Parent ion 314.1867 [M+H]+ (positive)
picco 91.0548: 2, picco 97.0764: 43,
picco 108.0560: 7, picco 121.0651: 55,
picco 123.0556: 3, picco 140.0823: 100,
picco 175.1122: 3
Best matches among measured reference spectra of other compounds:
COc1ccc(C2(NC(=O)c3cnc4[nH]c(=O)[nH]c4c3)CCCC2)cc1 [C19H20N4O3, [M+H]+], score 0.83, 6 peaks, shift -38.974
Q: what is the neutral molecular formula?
C18H23N3O2
Fragment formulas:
140.0823 C6H10N3O+, 121.0651 C8H9O+, 97.0764 C5H9N2+
So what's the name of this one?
N-[cyclobutyl(4-methoxyphenyl)methyl]-1,2-dimethyl-1H-imidazole-5-carboxamide
Elucidated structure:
COc1ccc(C(NC(=O)c2cnc(C)n2C)C2CCC2)cc1
Which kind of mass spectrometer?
Bruker timsTOF Pro 2
Energy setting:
40 eV
CCS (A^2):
185.9
